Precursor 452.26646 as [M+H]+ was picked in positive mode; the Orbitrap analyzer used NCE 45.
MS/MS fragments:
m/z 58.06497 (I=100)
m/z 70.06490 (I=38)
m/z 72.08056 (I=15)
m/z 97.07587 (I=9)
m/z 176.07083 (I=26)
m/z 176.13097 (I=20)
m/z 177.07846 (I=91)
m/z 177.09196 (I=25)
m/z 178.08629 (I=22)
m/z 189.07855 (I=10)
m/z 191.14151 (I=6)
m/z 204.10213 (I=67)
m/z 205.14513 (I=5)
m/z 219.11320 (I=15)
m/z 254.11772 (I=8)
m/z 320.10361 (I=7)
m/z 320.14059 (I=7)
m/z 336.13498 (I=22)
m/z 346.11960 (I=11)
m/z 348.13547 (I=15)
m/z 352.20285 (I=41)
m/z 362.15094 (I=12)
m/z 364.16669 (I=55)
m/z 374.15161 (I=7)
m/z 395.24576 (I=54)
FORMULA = C25H33N5O3
SMILES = CNC(=O)N1N=C(c2ccc(N3CCN(C)CC3)cc2)c2cc(OC)c(OC)cc2CC1C
NAME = (rac)-BAY1238097
